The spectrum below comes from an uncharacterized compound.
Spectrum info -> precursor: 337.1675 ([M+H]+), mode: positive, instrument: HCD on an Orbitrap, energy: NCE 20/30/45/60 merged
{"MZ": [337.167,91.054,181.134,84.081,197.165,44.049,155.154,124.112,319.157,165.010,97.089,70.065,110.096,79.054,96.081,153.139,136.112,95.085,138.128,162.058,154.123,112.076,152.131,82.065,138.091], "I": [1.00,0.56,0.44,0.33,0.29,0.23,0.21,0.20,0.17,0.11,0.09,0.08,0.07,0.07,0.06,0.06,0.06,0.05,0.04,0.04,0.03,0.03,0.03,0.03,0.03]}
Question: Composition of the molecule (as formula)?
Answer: C18H25ClN2O2
Question: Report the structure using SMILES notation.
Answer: C(C(=O)N1CCCC1C1CCCN1C)C(O)c1ccc(Cl)cc1
